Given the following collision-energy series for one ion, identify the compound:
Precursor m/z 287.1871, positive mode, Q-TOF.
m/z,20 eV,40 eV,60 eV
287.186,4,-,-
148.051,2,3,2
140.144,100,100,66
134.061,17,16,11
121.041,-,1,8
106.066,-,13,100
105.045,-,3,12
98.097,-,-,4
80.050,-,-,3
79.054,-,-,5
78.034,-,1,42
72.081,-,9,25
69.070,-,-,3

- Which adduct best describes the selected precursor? [M+H]+
- Provide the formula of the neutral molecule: C16H22N4O
- 2D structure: C1(CC)CCCN(C(C)c2nc(-c3ccncc3)no2)C1
- Title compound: 4-{5-[1-(3-ethylpiperidin-1-yl)ethyl]-1,2,4-oxadiazol-3-yl}pyridine
